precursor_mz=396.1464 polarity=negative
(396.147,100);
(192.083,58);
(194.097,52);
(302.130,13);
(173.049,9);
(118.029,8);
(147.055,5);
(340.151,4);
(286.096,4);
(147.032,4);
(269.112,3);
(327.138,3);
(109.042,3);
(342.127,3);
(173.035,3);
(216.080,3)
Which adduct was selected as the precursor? [M-H]-. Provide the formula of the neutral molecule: C23H19N5O2. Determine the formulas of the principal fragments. 302.130 C19H16N3O-, 286.096 C18H12N3O-, 194.097 C14H12N-, 192.083 C14H10N-, 118.029 C7H4NO-. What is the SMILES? n1(-c2ccc(=O)[nH]n2)ncc(C(=O)N2CC(c3ccccc3)c3ccccc32)c1C. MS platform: Bruker timsTOF Pro 2. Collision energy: 40 eV. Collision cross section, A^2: 284.9.
